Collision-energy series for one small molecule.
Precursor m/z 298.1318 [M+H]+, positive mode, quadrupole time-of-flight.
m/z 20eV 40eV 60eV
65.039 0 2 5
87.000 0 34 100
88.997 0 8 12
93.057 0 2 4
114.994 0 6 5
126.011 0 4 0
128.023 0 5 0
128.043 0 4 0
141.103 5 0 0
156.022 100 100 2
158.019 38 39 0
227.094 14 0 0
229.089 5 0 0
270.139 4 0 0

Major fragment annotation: 227.094 C11H16ClN2O+, 156.022 C7H7ClNO+
Top-ranked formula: C14H20ClN3O2
Structure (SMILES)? CCC1C(=O)NCCCN1Cc1cnc(OC)c(Cl)c1
